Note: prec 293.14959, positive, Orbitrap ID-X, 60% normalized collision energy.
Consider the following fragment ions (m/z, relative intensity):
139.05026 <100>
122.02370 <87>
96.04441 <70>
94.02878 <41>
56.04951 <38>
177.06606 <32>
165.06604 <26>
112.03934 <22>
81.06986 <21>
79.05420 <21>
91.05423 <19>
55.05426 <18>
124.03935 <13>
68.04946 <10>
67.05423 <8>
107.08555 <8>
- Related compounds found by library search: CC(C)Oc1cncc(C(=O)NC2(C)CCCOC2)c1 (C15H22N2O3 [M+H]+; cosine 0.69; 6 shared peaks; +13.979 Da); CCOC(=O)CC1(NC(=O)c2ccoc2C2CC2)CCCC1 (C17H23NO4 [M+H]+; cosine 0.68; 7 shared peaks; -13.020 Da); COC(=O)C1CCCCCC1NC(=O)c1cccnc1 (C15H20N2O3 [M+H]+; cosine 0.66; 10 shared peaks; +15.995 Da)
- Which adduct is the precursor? [M+H]+
- What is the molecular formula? C15H20N2O4
- Can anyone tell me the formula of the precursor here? C15H21N2O4+
- What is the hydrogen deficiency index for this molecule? 7
- Output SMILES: O=C(NC1CCOC2(CCOCC2)C1)c1cncc(O)c1
